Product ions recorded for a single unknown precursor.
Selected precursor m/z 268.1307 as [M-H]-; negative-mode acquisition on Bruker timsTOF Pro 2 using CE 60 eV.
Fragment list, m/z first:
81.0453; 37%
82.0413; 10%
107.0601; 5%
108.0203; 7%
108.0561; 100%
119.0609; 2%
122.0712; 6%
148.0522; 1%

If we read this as [M-H]-, the neutral should be 268.1307 + 1.0073 = 269.1380 Da.
Mass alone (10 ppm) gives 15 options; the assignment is C12H19N3O4, error +1.6 ppm, RDBE 5.
With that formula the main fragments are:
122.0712 C6H8N3-, loss of C6H10O4
108.0561 C5H6N3-, loss of C7H12O4
108.0203 C4H2N3O-, loss of C8H16O3
107.0601 C6H7N2-, loss of C6H11NO4
82.0413 C3H4N3-, loss of C9H14O4
Cleavage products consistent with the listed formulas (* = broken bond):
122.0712 *Nc1cnn(C(*)(C)C)c1
108.0203 *C(=O)Nc1cnn(*)c1
107.0601 *c1cnn(C(*)(C)C)c1
82.0413 *Nc1cnn(*)c1
These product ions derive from CC(C)OCC(=O)Nc1cnn(C(C)(C)C(=O)O)c1, molecular formula C12H19N3O4.
